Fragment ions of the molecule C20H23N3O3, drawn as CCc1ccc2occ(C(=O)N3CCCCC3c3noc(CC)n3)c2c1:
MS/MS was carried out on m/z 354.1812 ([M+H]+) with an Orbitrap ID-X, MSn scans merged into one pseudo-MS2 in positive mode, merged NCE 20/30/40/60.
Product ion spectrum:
    91.054|23 (C7H7+)
    102.046|21 (C8H6+)
    115.054|21 (C9H7+)
    117.070|6 (C9H9+)
    130.041|14 (C9H6O+)
    158.036|5 (C10H6O2+)
    173.060|100 (C11H9O2+)
    256.134|14 (C16H18NO2+)
